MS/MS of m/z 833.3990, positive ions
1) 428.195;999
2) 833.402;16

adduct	[2M+Na]+
formula	C24H27N3O3
fragments	428.195 C24H27N3NaO3+
instrument	Bruker timsTOF Pro 2
collision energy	20 eV
ccs	273.3
